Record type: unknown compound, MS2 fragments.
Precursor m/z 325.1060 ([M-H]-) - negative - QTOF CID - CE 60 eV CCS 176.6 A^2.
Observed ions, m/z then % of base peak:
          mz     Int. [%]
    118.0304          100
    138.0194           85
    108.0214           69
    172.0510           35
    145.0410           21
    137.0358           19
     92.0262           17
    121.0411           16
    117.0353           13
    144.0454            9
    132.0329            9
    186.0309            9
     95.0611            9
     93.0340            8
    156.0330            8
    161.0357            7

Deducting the [M-H]- adduct from the precursor gives 325.1060 + 1.0073 = 326.1133 Da.
Mass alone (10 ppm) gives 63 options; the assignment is C15H14N6O3, error +1.7 ppm, RDBE 12.
Taking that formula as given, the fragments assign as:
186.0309 C9H4N3O2-, loss of C6H9N3O
172.0510 C9H6N3O-, loss of C6H7N3O2
121.0411 C6H5N2O-, loss of C9H8N4O2
108.0214 C4H2N3O-, loss of C11H11N3O2
92.0262 C4H2N3-, loss of C11H11N3O3
The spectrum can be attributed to 1,5-dimethyl-N-[1-(4-nitrophenyl)-1H-pyrazol-5-yl]-1H-pyrazole-4-carboxamide, C15H14N6O3, Cc1c(C(=O)Nc2ccnn2-c2ccc([N+](=O)[O-])cc2)cnn1C.
